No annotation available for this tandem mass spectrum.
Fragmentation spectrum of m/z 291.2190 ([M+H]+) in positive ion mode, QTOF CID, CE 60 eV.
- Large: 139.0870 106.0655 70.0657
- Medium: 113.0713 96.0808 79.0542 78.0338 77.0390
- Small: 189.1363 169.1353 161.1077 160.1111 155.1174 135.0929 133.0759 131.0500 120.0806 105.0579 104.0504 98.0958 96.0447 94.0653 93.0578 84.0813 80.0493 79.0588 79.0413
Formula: C16H26N4O
Smiles: CC(C)NC(=O)NC1CCN(CCc2ccncc2)CC1
